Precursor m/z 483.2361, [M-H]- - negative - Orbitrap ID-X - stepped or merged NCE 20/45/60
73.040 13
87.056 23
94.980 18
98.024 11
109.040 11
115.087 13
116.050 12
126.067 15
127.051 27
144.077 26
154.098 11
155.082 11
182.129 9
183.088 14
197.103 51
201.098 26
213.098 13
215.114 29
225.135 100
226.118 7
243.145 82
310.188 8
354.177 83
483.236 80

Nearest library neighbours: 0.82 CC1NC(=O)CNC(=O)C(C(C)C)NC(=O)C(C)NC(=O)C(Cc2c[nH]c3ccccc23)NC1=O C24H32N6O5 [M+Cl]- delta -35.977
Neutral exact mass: 484.2434
Give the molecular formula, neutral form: C24H32N6O5
Formula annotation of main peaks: 354.177 C15H24N5O5-, 310.188 C14H24N5O3-, 116.050 C8H6N-
RDBE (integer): 12
What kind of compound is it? Carboxylic acids and derivatives
Give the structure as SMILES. C1(=O)NC(C)C(=O)NCC(=O)NC(C(C)C)C(=O)NC(C)C(=O)NC1Cc1c[nH]c2ccccc12
Title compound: Segetalin b
